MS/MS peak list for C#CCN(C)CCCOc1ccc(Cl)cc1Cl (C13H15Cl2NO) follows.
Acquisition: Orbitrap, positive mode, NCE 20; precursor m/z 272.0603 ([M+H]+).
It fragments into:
mass <- c(272.061, 232.029, 110.096, 82.065, 70.065, 68.049, 44.049)
rel_int <- c(1.000, 0.078, 0.232, 0.222, 0.079, 0.033, 0.031)
assignment <- c("C13H16Cl2NO+", "C10H12Cl2NO+", "C7H12N+", "C5H8N+", "C4H8N+", "C4H6N+", "C2H6N+")
